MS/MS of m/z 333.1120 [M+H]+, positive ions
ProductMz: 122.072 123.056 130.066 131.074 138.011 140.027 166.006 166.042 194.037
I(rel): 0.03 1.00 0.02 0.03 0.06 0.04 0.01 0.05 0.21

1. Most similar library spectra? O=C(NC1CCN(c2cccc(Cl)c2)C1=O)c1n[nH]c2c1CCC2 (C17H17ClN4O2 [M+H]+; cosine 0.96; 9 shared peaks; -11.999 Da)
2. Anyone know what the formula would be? C16H17ClN4O2
3. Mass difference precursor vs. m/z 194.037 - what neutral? C6H9N3O
4. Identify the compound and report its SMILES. Cc1cc(C(=O)NC2CCN(c3ccc(Cl)cc3)C2=O)nn1C
5. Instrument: Bruker timsTOF Pro 2
6. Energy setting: 40 eV
7. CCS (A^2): 182.2
